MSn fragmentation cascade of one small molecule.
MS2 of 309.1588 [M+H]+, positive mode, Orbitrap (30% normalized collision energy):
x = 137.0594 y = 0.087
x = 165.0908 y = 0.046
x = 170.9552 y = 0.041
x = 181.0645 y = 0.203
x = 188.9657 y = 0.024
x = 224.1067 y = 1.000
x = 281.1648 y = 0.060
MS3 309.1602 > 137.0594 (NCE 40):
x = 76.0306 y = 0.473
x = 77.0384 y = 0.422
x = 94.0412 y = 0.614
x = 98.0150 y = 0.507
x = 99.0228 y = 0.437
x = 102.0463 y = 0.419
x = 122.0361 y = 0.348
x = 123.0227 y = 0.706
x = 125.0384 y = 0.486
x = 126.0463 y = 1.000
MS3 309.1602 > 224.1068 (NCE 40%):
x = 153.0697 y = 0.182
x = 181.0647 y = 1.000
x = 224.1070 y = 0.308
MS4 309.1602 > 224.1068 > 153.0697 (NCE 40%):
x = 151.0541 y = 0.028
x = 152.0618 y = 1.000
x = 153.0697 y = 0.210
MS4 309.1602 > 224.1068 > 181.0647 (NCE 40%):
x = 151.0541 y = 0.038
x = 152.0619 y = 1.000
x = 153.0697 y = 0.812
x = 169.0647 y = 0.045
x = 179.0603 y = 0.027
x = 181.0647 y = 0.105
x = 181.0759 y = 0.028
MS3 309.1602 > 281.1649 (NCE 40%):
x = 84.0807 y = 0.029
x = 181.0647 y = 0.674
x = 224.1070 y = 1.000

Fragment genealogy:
C19H21N2O2+ -(C4H7NO)-> C15H14NO+ -(C3H5NO)-> C12H9+
C19H21N2O2+ -(C4H7NO)-> C15H14NO+ -(C2H5N)-> C13H9O+
C19H21N2O2+ -(CO)-> C18H21N2O+
{"formula": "C19H20N2O2", "smiles": "CCC1C(=O)NCCN1C(=O)c1ccc(-c2ccccc2)cc1", "name": "4-(biphenyl-4-ylcarbonyl)-3-ethylpiperazin-2-one"}
